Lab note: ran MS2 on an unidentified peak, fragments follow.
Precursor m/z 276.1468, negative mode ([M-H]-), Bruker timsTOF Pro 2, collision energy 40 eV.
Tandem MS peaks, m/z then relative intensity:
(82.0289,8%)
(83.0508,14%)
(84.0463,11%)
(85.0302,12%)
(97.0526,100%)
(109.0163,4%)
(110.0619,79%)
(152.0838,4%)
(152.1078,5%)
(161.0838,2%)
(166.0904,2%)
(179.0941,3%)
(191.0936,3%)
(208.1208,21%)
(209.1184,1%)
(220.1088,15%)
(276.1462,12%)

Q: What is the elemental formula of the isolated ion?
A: C13H18N5O2-
Q: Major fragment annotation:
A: 208.1208 C9H14N5O-, 110.0619 C6H8NO-, 97.0526 C3H5N4-, 84.0463 C4H6NO-, 83.0508 C5H7O-
Q: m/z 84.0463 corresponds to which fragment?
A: C4H6NO-
Q: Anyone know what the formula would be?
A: C13H19N5O2
Q: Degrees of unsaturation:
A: 7
Q: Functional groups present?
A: amide; piperidine
Q: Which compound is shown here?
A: 1-cyclopropanecarbonyl-N-(1-methyl-1H-1,2,4-triazol-5-yl)piperidine-3-carboxamide
Q: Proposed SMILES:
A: Cn1ncnc1NC(=O)C1CCCN(C(=O)C2CC2)C1
